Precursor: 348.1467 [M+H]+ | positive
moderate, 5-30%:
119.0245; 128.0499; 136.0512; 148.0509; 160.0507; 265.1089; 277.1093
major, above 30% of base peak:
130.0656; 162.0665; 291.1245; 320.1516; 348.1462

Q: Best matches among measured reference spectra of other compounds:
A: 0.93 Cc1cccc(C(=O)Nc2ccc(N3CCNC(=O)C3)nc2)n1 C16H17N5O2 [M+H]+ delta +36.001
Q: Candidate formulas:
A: C19H17N5O2 (+3.5 ppm), C11H18F5N5O2 (+3.9 ppm), C16H27ClNO3P (-6.6 ppm); 63 CHNOPSFCl formulas within 10 ppm
Q: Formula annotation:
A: C19H17N5O2
Q: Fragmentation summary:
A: 320.1516 C18H18N5O+, 291.1245 C17H15N4O+, 162.0665 C8H8N3O+, 130.0656 C9H8N+, 128.0499 C9H6N+
Q: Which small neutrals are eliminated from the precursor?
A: CO (carbon monoxide) to 320.1516
Q: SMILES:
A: O=C1CN(c2ccc(NC(=O)c3ccc4ccccc4n3)cn2)CCN1
Q: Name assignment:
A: N-[6-(3-oxopiperazin-1-yl)pyridin-3-yl]quinoline-2-carboxamide
Q: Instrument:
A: Bruker timsTOF Pro 2
Q: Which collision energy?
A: stepped 20/40/60 eV
